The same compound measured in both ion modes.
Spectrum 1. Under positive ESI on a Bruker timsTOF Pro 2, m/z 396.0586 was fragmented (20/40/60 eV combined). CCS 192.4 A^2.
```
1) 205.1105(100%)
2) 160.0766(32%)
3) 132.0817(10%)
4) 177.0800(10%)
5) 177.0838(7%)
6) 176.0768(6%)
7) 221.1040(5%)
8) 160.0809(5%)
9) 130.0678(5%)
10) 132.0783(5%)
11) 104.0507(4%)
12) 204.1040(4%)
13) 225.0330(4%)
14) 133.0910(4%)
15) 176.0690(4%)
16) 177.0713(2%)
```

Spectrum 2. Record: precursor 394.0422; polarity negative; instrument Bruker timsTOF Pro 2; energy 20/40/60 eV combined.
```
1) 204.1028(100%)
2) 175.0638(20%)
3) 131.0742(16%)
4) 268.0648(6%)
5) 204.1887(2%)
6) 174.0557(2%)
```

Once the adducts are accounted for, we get 395.0513 from 396.0586 as [M+H]+, 395.0495 from 394.0422 as [M-H]-.
Question: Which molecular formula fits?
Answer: C17H17NO6S2
Question: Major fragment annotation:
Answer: from the [M-H]- precursor, 268.0648 C12H14NO4S-, 204.1028 C12H14NO2-, 131.0742 C9H9N-
Question: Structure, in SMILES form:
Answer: CCOC(=O)c1ccc2c(c1)CCCN2S(=O)(=O)c1cc(C(=O)O)cs1
Question: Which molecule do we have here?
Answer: 5-{[6-(ethoxycarbonyl)-1,2,3,4-tetrahydroquinolin-1-yl]sulfonyl}thiophene-3-carboxylic acid
